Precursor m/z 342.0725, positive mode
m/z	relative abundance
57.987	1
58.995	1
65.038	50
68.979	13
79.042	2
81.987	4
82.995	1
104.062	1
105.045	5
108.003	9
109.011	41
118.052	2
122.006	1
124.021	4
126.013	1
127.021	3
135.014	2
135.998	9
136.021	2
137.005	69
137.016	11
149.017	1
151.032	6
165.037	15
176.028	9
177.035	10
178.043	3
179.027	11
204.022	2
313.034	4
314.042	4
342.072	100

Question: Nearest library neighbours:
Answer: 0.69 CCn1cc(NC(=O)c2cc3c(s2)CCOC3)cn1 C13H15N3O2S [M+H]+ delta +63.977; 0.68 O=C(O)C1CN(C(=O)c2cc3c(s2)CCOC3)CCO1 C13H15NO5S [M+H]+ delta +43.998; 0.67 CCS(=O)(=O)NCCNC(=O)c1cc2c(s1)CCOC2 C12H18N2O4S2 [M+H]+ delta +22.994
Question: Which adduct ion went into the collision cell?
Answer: [M+H]+
Question: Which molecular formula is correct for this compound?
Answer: C17H15N3OS2
Question: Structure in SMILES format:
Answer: CCSc1ccc(C(=O)Nc2nc(-c3cccnc3)cs2)cc1
Question: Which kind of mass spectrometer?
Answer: Orbitrap ID-X, MSn scans merged into one pseudo-MS2
Question: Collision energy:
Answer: stepped or merged NCE 20/40/45/60
